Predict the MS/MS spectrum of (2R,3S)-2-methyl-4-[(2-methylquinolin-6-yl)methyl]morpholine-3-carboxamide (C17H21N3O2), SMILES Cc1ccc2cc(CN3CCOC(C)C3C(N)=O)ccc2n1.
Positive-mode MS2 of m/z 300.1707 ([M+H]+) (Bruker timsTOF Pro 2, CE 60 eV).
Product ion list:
Dominant (>30%): 156.0812 [C11H10N+]	157.0889 [C11H11N+]
Intermediate (5-30%): 115.0545	128.0628	129.0700	141.0573 [C10H7N+]	142.0654 [C10H8N+]	144.0810 [C10H10N+]	154.0654 [C11H8N+]
Minor (<5%): 130.0667 [C9H8N+]	155.0727 [C11H9N+]	183.0915 [C12H11N2+]
